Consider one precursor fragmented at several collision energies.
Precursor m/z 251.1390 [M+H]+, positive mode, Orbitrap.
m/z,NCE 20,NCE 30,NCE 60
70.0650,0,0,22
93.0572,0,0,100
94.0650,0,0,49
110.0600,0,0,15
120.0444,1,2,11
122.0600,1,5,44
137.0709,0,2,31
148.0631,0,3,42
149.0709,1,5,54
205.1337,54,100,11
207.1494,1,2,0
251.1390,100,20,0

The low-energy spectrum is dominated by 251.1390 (C13H19N2O3+), the high-energy spectrum by 93.0572 (C6H7N+).
FORMULA: C13H18N2O3
SMILES: Cc1cncc(C(=O)NC(CC(C)C)C(=O)O)c1
